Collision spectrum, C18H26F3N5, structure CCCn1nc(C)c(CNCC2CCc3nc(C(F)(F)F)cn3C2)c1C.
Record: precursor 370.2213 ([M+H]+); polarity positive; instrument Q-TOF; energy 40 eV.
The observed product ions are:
Abundant, 30-100%: 151.124
Less abundant, 5-30%: 109.077
Low abundance, 0-5%: 139.124
CCS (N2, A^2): 175.8
